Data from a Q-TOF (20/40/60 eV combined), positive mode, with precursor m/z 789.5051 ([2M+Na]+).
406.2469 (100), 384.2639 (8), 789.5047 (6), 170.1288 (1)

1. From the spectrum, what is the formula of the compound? C23H33N3O2
2. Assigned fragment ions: 406.2469 C23H33N3NaO2+
3. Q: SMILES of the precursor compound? CC(C)c1ccc(C2(C(=O)N3CCCC(N4CCNC4=O)C3)CCCC2)cc1
